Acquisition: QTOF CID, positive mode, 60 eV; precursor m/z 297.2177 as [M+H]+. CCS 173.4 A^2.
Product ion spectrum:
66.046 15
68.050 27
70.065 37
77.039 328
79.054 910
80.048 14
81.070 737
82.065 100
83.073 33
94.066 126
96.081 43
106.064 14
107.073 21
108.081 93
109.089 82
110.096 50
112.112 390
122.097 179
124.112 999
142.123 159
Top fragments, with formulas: 124.112 C8H14N+, 112.112 C7H14N+, 81.070 C6H9+, 79.054 C6H7+, 77.039 C6H5+
Give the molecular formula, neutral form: C16H28N2O3
Proposed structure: N(C)(CC(=O)N1CCOCC1C1CC1)CC1(O)CCCC1
